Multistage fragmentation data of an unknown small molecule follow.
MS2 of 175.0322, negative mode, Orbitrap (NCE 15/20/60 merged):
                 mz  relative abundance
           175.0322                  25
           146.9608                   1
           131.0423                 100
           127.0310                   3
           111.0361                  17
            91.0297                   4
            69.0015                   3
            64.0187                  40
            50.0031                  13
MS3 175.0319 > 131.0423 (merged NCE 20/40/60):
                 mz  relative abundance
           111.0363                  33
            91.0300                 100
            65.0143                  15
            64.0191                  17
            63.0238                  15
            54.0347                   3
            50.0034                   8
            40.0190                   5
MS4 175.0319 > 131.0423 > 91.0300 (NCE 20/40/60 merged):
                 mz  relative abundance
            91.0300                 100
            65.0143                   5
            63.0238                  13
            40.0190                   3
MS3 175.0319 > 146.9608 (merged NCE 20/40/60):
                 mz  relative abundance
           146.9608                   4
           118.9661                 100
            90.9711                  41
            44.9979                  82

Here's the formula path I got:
C6H5F2N2O2- -(CO2)-> C5H5F2N2- -(F2H2)-> C5H3N2-
- Determine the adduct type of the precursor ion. [M-H]-
- What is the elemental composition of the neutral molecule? C6H6F2N2O2
- Top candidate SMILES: Cn1ncc(C(=O)O)c1C(F)F
